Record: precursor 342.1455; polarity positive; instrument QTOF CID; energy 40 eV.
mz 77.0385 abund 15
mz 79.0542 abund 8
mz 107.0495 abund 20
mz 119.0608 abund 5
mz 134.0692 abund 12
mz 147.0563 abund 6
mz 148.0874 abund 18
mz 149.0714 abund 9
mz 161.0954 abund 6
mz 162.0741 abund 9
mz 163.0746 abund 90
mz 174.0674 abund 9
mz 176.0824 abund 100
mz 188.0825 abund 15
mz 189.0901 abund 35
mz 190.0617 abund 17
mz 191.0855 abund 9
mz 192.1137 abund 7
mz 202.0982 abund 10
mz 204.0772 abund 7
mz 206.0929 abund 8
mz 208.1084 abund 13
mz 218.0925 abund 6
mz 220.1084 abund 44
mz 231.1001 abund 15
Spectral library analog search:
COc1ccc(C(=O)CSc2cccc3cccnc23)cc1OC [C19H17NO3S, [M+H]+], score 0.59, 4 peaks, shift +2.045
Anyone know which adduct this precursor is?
[M+H]+
Candidate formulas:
C18H19N3O4 (+2.0 ppm), C11H21F6N3S (+6.4 ppm), C14H25ClFNO5 (-6.8 ppm), C9H18F3N9S (+7.1 ppm), C18H20ClN5 (-7.3 ppm); 55 CHNOPSFCl formulas within 10 ppm
Determine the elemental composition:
C18H19N3O4
Determine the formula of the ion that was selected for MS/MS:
C18H20N3O4+
What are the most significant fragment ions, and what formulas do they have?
220.1084 C11H14N3O2+, 190.0617 C9H8N3O2+, 176.0824 C9H10N3O+, 148.0874 C8H10N3+, 107.0495 C7H7O+
Which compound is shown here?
N-[1-(2-hydroxyethyl)-3-(2-methylfuran-3-yl)-1H-pyrazol-5-yl]-2-phenoxyacetamide
Suggested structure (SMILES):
Cc1occc1-c1cc(NC(=O)COc2ccccc2)n(CCO)n1
